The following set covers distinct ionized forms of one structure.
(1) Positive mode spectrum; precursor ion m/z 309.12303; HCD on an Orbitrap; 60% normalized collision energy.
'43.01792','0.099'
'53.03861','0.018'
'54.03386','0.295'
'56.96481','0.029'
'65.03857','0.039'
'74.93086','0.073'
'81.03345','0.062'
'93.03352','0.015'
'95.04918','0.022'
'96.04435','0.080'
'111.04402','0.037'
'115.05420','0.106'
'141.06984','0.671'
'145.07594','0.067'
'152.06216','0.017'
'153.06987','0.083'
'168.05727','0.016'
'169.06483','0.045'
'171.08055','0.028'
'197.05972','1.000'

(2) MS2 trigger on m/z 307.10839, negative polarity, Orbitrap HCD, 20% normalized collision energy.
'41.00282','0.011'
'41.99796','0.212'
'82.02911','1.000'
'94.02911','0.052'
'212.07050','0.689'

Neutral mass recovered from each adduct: 308.1158 from 309.12303 as [M+H]+, 308.1157 from 307.10839 as [M-H]-.
Deduce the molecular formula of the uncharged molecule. C18H16N2O3. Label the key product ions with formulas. from the [M+H]+ precursor, 197.05972 C13H9O2+, 153.06987 C12H9+, 141.06984 C11H9+, 54.03386 C3H4N+, 43.01792 C2H3O+. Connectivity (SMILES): Cc1oncc1CNC(=O)c1ccc(Oc2ccccc2)cc1.
